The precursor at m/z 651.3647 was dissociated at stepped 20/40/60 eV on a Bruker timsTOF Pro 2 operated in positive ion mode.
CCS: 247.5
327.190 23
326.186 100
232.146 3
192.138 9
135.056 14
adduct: [2M+H]+
neutral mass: 325.1790
formula: C19H23N3O2
smiles: O=C(c1n[nH]c2c1CCC2)N1CCCC(COc2ccccc2)C1
